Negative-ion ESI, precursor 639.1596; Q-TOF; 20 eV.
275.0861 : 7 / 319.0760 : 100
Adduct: [2M-H]-
Neutral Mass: 320.0831
Formula: C15H16N2O4S
Fragments: 319.0760 C15H15N2O4S-; 275.0861 C14H15N2O2S-
Smiles: C(=O)(c1cc(C(=O)O)co1)N(C)C1CCCc2nc(C)sc21
